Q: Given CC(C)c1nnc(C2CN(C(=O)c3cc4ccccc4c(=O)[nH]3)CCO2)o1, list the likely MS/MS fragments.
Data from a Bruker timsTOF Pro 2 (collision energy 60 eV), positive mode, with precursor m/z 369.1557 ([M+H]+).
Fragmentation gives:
144.0452 100 C9H6NO+
89.0393 57
117.0343 13
171.0562 3 C10H7N2O+
162.0551 3 C9H8NO2+
CCS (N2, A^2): 185.0
